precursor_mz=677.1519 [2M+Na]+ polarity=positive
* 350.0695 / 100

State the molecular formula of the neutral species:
C14H18ClN3O2S
Instrument:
Bruker timsTOF Pro 2
Energy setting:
20 eV
Collision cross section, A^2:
261.0
